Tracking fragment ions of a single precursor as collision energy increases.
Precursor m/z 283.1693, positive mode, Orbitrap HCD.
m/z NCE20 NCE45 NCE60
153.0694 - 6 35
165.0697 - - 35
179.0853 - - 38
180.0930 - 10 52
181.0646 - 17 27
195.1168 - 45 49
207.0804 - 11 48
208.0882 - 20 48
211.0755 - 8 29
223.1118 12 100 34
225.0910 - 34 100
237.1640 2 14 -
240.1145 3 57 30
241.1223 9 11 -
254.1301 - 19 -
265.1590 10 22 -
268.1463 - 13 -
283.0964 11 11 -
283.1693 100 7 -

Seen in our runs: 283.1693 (C19H23O2+) tops the low-energy scan, 225.0910 (C15H13O2+) tops the high-energy scan.
What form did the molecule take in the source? [M+H]+
Formula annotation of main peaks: 268.1463 C18H20O2+; 265.1590 C19H21O+; 254.1301 C17H18O2+; 241.1223 C16H17O2+; 240.1145 C16H16O2+; 237.1640 C18H21+; 225.0910 C15H13O2+; 223.1118 C16H15O+
Neutral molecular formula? C19H22O2
Candidate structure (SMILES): CC(C)C1=Cc2ccc3c(c2C(=O)C1=O)CCCC3(C)C
Name: Miltirone
